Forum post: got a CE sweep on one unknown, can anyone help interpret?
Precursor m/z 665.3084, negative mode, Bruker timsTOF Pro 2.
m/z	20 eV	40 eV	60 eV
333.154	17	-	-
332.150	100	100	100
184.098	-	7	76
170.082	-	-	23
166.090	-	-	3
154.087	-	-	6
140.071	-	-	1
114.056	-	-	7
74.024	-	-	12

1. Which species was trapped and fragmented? [2M-H]-
2. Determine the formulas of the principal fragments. 332.150 C18H22NO5-, 184.098 C9H14NO3-, 170.082 C8H12NO3-, 74.024 C2H4NO2-
3. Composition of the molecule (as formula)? C18H23NO5
4. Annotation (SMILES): O=C(COCCc1ccccc1)N1CC2COCCC2(C(=O)O)C1
